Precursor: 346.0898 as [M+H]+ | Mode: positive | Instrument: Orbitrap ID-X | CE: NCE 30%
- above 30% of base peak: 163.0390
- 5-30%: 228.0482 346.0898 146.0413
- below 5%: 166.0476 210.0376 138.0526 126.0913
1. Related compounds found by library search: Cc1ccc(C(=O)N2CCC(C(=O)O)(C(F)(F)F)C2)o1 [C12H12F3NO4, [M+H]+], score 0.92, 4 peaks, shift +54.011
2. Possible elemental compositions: C15H14F3NO5 (+0.3 ppm), C13H11N7O5 (+1.0 ppm), C16H18F3NS2 (-2.2 ppm), C11H21FNO6PS (+4.1 ppm), C15H18Cl2FN3O (+4.1 ppm); 46 CHNOPSFCl formulas within 5 ppm
3. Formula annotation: C15H14F3NO5
4. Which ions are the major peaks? 163.0390 C9H7O3+; 146.0413 C6H6F2NO+
5. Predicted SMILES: O=C(c1ccc2c(c1)OCCO2)N1CCC(C(=O)O)(C(F)(F)F)C1
